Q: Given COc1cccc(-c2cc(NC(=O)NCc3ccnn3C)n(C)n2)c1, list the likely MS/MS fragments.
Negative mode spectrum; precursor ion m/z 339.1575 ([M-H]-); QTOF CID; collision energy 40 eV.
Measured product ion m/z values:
203.0959 (3), 202.0984 (73), 200.0839 (4), 187.0753 (100), 186.0668 (38), 117.0207 (4)
Ion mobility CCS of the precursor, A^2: 202.2
